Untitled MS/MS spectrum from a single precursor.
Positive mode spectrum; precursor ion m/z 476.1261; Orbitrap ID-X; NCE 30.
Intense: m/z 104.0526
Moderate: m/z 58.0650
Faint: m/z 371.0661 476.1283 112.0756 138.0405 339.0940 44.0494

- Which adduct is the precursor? [M+H]+
- State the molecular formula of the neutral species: C20H30ClN3O2S3
- Write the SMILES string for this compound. c1(Cl)ccc(SCC(=O)N2CCC(C(=O)NCCSSCCN(C)C)CC2)cc1
- Record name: 6H05
